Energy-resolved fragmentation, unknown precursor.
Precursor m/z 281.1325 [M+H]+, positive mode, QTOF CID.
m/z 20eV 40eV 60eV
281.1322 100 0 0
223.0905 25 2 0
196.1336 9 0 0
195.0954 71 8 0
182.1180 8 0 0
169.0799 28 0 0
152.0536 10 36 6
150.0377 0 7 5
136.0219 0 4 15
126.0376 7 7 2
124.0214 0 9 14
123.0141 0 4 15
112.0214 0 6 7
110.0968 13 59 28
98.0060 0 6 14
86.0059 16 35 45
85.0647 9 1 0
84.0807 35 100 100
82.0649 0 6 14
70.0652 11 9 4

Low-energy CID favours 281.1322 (C14H21N2O2S+), whereas high-energy CID favours 84.0807 (C5H10N+).
Key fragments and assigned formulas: 223.0905 C11H15N2OS+, 195.0954 C10H15N2S+, 169.0799 C8H13N2S+, 152.0536 C8H10NS+, 136.0219 C7H6NS+, 124.0214 C6H6NS+, 123.0141 C6H5NS+, 110.0968 C7H12N+. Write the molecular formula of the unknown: C14H20N2O2S. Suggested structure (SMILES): C=CCOC(C)C(=O)N1CCCCC1c1nccs1. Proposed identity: 2-(prop-2-en-1-yloxy)-1-[2-(1,3-thiazol-2-yl)piperidin-1-yl]propan-1-one.
